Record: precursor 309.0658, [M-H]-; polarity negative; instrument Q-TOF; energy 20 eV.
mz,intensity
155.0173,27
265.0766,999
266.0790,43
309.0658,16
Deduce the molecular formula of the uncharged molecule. C12H14N4O4S. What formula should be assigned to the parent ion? C12H13N4O4S-. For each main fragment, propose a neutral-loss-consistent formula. 265.0766 C11H13N4O2S-. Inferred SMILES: C(=O)(O)c1ccc(C)cc1S(=O)(=O)NCc1nncn1C.
